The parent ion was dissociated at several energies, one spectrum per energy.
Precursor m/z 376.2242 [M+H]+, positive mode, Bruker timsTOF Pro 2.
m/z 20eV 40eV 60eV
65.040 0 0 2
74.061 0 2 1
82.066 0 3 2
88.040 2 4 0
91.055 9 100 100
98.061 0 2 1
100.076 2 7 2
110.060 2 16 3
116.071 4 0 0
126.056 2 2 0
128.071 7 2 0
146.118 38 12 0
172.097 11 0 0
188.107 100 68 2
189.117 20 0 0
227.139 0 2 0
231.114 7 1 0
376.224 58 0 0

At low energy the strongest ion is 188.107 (C12H14NO+), but at high energy 91.055 (C7H7+) outgrows it.
Assign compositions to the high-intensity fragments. 189.117 C12H15NO+; 188.107 C12H14NO+; 172.097 C8H14NO3+; 146.118 C7H16NO2+; 110.060 C6H8NO+; 91.055 C7H7+. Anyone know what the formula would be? C20H29N3O4. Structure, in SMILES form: CCOCC1CN(C(=O)NC2CC(=O)N(Cc3ccccc3)C2C)CCO1. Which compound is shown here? N-(1-benzyl-2-methyl-5-oxopyrrolidin-3-yl)-2-(ethoxymethyl)morpholine-4-carboxamide.
